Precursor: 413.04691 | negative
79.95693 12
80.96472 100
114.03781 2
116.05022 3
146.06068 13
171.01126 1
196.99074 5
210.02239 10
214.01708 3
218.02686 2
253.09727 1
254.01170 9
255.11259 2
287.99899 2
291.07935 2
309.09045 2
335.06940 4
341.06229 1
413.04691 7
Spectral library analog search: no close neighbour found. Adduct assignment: [M-H]-. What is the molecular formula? C16H18N2O7S2. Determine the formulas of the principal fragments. 335.06940 C15H15N2O5S-; 254.01170 C10H8NO5S-; 210.02239 C9H8NO3S-; 196.99074 C8H5O4S-; 146.06068 C9H8NO-; 80.96472 HO3S-; 79.95693 O3S-. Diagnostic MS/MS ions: 79.95693 = SO3 radical anion. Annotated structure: CC1(C)SC2C(NC(=O)C(c3ccccc3)S(=O)(=O)O)C(=O)N2C1C(=O)O. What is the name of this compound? Sulbenicillin. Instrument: Orbitrap ID-X. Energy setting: 30% (normalized).
